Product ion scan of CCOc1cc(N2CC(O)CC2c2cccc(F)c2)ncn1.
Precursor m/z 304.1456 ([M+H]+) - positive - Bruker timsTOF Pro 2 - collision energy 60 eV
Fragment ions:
+++ [30-100%]: 82.0284, 110.0238, 127.0545, 146.0529, 159.0609, 185.0638
++ [5-30%]: 96.0321, 109.0447, 124.0505, 125.0589, 133.0452, 145.0447, 154.0614
+ [0-5%]: 79.0286, 97.0397, 126.0468, 139.0546, 158.0531, 166.0653, 184.0560
Collision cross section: 167.4
